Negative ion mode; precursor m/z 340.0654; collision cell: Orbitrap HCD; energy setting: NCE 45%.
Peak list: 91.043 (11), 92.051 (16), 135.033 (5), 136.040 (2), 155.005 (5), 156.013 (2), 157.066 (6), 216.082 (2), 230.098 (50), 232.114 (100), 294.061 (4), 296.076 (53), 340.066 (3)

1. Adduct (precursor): [M-H]-
2. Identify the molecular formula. C18H15NO4S
3. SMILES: Cc1ccc(S(=O)(=O)Nc2ccccc2C(=O)O)c2ccccc12
